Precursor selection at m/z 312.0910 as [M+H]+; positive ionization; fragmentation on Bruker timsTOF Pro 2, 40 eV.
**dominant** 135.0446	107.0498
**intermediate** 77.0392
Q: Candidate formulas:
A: C6H17Cl2F2N7O (-0.8 ppm), C14H17NO5S (+3.1 ppm), C11H13N5O6 (-9.2 ppm), C18H9N5O (+9.7 ppm); 50 CHNOPSFCl formulas within 10 ppm
Q: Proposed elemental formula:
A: C14H17NO5S
Q: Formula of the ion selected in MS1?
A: C14H18NO5S+
Q: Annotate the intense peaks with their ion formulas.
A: 135.0446 C8H7O2+, 107.0498 C7H7O+, 77.0392 C6H5+
Q: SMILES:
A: CN(Cc1ccc(C(=O)O)cc1)C(=O)C1CCCS1(=O)=O
Q: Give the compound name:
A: 4-{[1-(1,1-dioxo-1lambda6-thiolan-2-yl)-N-methylformamido]methyl}benzoic acid
